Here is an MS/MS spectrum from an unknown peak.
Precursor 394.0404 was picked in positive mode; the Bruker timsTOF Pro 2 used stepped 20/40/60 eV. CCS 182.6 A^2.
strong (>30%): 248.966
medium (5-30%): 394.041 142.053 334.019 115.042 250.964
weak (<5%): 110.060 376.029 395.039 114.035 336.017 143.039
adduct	[M+H]+
formula	C16H16BrN3O4
smiles	O=C(O)CC1CN(C(=O)c2ccn(-c3cccc(Br)c3)n2)CCO1
name	2-{4-[1-(3-bromophenyl)-1H-pyrazole-3-carbonyl]morpholin-2-yl}acetic acid
